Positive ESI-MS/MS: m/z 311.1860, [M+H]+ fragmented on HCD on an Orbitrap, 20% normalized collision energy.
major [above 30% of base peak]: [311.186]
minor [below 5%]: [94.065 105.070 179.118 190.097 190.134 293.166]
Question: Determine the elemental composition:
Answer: C18H22N4O
Question: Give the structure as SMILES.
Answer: CC(C)Cc1nc2ccc(NC(=O)C(C)n3cccc3)cc2[nH]1
